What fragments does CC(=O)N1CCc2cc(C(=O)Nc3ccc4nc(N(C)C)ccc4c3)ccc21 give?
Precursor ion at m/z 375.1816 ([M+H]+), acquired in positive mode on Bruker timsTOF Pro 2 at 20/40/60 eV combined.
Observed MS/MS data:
STRONG [30-100%]: 146.061 [C9H8NO+], 375.182 [C22H23N4O2+] | MEDIUM [5-30%]: 118.066 [C8H8N+], 188.071 [C11H10NO2+], 331.156 [C20H19N4O+] | WEAK [0-5%]: 120.081 [C8H10N+], 144.045 [C9H6NO+], 172.088 [C10H10N3+], 187.111, 189.092, 214.098 [C12H12N3O+], 305.153
